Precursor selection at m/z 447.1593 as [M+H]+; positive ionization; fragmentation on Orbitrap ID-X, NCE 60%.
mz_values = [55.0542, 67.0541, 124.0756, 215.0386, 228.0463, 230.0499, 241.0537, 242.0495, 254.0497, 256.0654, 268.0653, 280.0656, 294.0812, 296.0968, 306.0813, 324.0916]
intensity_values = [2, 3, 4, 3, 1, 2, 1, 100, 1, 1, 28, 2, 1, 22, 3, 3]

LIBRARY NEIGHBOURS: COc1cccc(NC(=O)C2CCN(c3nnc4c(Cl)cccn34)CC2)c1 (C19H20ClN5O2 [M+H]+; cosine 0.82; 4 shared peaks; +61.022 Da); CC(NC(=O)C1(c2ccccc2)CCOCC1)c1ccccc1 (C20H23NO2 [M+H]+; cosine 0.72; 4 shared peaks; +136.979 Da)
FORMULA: C23H22N6O2S
RDBE: 16
SMILES: COc1cccc(NC(=O)C2CCN(c3nc4ccc(-c5cncnc5)nc4s3)CC2)c1
NAME: N-(3-METHOXYPHENYL)-1-[5-(PYRIMIDIN-5-YL)-[1,3]THIAZOLO[5,4-B]PYRIDIN-2-YL]PIPERIDINE-4-CARBOXAMIDE
